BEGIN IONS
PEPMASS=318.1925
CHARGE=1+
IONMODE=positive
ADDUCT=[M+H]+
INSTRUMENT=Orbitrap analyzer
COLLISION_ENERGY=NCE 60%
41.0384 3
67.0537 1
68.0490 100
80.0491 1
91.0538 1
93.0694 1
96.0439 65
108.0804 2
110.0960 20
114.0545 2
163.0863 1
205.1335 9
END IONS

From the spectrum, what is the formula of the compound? C16H23N5O2. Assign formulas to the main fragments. 205.1335 C12H17N2O+, 110.0960 C7H12N+, 96.0439 C5H6NO+, 68.0490 C4H6N+. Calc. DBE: 8. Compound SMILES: COCc1cn(C2CC3CCC(C2)N3Cc2coc(C)n2)nn1.
